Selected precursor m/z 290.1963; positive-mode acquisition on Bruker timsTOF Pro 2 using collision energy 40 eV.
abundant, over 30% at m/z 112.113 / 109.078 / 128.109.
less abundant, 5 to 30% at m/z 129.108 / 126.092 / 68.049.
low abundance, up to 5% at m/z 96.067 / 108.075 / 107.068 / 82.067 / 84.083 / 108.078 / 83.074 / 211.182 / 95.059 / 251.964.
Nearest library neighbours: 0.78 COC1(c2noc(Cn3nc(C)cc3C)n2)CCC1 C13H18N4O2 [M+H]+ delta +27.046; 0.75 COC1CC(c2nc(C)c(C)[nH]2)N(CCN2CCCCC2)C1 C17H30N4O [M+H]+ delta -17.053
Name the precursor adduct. [M+H]+
Neutral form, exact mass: 289.1903
Which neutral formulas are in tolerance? C14H27NO5 (+0.3 ppm), C15H23N5O (-4.3 ppm), C12H24FN5O2 (-8.2 ppm), C18H27NS (+9.0 ppm); 9 CHNOPSFCl formulas within 10 ppm
Which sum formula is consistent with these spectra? C15H23N5O
Fragment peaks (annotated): 109.078 C6H9N2+; 84.083 C5H10N+; 82.067 C5H8N+; 68.049 C4H6N+
Inferred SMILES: Cc1nn(C)cc1CNC1CCCOC1c1cnn(C)c1
